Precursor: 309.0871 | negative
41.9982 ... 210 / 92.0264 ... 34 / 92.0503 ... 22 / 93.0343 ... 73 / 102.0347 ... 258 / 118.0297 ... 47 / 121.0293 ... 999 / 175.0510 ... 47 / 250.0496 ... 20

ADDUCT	[M-H]-
FORMULA	C17H14N2O4
CLASS	Benzodiazepines / 1,4-benzodiazepines
NP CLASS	Alkaloids; Anthranilic acid alkaloids
NAME	(-)-Cyclopenol
SMILES	Oc1cccc(C2OC23C(=O)Nc2ccccc2C(=O)N3C)c1
REPORTED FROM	Penicillium sclerotiorum, Penicillium hirsutum and others
INSTRUMENT	Orbitrap ID-X
COLLISION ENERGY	NCE 60
